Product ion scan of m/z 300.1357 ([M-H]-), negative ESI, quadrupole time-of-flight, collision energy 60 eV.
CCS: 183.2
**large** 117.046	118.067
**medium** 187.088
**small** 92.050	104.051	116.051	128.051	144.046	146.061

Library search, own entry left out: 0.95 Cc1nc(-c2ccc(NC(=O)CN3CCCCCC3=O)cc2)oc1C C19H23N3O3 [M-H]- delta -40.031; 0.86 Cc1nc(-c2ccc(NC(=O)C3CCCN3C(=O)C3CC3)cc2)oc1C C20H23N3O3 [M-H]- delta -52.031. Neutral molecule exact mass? 301.1426. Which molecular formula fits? C16H19N3O3. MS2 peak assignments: 187.088 C11H11N2O-; 146.061 C9H8NO-; 118.067 C8H8N-. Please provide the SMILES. CC(=O)NCCC(=O)Nc1ccc(-c2nc(C)c(C)o2)cc1.
